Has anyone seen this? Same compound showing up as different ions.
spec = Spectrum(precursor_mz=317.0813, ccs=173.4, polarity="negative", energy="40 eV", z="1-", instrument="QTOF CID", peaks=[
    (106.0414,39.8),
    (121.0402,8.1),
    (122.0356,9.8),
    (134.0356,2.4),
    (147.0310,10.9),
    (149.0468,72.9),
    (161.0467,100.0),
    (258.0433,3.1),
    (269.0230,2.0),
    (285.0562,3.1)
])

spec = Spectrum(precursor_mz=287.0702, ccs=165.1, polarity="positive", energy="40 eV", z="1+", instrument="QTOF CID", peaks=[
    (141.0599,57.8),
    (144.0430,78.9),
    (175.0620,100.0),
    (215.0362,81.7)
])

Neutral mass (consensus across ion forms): 318.0886 from 317.0813 as [M-H]-, 318.0891 from 287.0702 as [M+H-CH3OH]+
1. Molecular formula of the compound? C15H15ClN4O2
2. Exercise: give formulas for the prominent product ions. from the [M-H]- precursor, 161.0467 C7H5N4O-, 149.0468 C6H5N4O-, 147.0310 C6H3N4O-, 122.0356 C5H4N3O-, 106.0414 C5H4N3-
3. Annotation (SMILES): COC(CNc1ncnc2onc(C)c12)c1ccc(Cl)cc1
